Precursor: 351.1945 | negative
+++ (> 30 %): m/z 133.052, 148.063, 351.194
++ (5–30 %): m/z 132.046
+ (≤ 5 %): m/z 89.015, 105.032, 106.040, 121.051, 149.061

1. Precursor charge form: [M-H]-
2. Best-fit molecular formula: C19H24N6O
3. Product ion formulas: 148.063 C6H6N5-; 133.052 C6H5N4-; 121.051 C5H5N4-
4. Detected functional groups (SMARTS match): alcohol; tertiary amine; benzene ring; piperidine
5. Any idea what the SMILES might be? Cc1nnc2ccc(NCc3ccccc3CN3CCC(O)CC3)nn12
6. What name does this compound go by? 1-({2-[({3-methyl-[1,2,4]triazolo[4,3-b]pyridazin-6-yl}amino)methyl]phenyl}methyl)piperidin-4-ol
7. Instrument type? Bruker timsTOF Pro 2
8. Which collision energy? 20/40/60 eV combined
9. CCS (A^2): 190.7
